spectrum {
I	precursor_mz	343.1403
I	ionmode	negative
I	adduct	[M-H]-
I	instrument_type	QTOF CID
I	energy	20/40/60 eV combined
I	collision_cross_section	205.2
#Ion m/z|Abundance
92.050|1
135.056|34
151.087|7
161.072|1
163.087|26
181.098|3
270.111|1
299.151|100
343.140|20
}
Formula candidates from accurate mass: C16H24O8 (+1.3 ppm), C17H20N4O4 (-2.6 ppm), C14H30Cl2N2OS (+5.8 ppm), C18H16N8 (-6.4 ppm); 63 CHNOPSFCl formulas within 10 ppm. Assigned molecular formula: C17H20N4O4. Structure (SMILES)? CCc1n[nH]c(=O)c(CNC(=O)c2ccc(C(=O)O)c(C)n2)c1CC.
